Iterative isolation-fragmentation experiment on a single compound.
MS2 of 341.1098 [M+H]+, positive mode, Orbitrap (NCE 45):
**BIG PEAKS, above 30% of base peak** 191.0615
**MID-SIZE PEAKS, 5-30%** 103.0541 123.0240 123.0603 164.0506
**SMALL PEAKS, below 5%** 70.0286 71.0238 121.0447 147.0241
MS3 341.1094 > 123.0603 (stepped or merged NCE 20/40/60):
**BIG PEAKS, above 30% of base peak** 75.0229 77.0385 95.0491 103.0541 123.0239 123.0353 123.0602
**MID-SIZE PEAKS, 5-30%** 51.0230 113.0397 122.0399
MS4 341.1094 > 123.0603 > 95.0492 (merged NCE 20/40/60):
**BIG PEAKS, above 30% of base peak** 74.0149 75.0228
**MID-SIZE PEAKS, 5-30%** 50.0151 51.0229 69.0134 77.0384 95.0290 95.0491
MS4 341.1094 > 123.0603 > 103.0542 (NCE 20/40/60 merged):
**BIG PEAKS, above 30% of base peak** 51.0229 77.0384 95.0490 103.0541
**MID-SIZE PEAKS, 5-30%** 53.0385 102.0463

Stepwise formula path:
C19H15F2N2O2+ -(C11H7FN2O2)-> C8H8F+ -(FH)-> C8H7+
Question: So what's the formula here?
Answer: C19H14F2N2O2
Question: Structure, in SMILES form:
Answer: c1cc(-c2cc(=O)n(C(C)C(=O)c3ccc(F)cc3)cn2)ccc1F
